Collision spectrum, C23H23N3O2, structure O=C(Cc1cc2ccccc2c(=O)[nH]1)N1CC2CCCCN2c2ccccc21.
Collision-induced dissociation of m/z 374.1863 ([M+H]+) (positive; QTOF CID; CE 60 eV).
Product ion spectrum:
77.039[5] <C6H5+>
103.055[30] <C8H7+>
119.061[5] <C7H7N2+>
130.066[18] <C9H8N+>
131.050[82] <C9H7O+>
132.069[45] <C8H8N2+>
145.077[4] <C9H9N2+>
158.061[100] <C10H8NO+>
159.092[6] <C10H11N2+>
187.124[23] <C12H15N2+>
188.131[12] <C12H16N2+>
189.140[21] <C12H17N2+>
Collision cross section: 193.2
